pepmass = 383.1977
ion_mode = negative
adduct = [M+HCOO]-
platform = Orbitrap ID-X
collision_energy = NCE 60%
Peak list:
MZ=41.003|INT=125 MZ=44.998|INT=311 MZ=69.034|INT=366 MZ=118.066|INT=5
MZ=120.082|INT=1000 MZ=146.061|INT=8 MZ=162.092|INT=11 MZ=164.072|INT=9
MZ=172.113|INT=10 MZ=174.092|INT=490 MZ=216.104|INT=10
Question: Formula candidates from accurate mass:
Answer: C12H28FN6O2P (-0.1 ppm), C21H26N2O2 (+0.2 ppm), C18H27FN2O3 (-3.2 ppm), C19H31O3P (-4.7 ppm); 14 CHNOPSFCl formulas within 5 ppm
Question: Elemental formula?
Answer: C21H26N2O2
Question: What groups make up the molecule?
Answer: amide; benzene ring
Question: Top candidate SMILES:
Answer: Cc1ccc(NC(=O)CCCC(=O)Nc2ccc(C)c(C)c2)cc1C
